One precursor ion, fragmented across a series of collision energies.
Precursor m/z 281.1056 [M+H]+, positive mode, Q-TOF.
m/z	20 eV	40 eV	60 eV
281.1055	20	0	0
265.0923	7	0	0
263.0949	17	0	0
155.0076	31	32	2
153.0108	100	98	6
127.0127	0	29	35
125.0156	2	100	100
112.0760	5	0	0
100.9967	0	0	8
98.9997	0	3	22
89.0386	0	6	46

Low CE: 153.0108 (C8H6ClO+) most intense. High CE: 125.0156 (C7H6Cl+) most intense.
Fragments	263.0949 C14H16ClN2O+; 153.0108 C8H6ClO+; 125.0156 C7H6Cl+; 89.0386 C7H5+
Formula	C14H17ClN2O2
Smiles	C1(=O)CCCC(CNC(=O)c2cccc(Cl)c2C)N1
